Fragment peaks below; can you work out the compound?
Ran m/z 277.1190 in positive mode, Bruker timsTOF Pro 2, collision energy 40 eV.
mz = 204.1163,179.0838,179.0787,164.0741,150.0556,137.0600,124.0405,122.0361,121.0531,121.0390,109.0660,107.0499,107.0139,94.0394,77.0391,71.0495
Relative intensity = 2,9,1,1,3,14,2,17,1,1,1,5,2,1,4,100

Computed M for [M+H]+: 277.1190 - 1.0073 = 276.1117
There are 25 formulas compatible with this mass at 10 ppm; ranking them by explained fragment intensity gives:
C14H16N2O4 +2.6 ppm, 98%
C8H17N6O3P +6.3 ppm, 98%
C11H17FN2O5 -1.5 ppm, 97%
C12H21O5P -3.4 ppm, 92%
Candidate C14H16N2O4 preferred (+2.6 ppm, RDBE 8); candidates such as C8H17N6O3P achieve the same coverage only with more heteroatom kinds.
Sub-formulas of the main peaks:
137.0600 C8H9O2+, loss of C6H8N2O2
122.0361 C7H6O2+, loss of C7H11N2O2
107.0499 C7H7O+, loss of C7H10N2O3
77.0391 C6H5+, loss of C8H12N2O4; phenyl
71.0495 C4H7O+, loss of C10H10N2O3
Give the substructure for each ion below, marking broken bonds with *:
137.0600 *c1cc(OC)cc(OC)c1
71.0495 *C1CCCO1
With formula C14H16N2O4, the structure that explains the spectrum is COc1cc(OC)cc(-c2noc(C3CCCO3)n2)c1.
